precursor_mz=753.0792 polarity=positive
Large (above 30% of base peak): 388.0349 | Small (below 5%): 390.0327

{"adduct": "[2M+Na]+", "neutral_mass": "365.0457", "formula": "C13H11F4N3O3S", "rdbe": "8", "instrument": "Bruker timsTOF Pro 2", "collision_energy": "stepped 20/40/60 eV", "ccs": "231.1"}
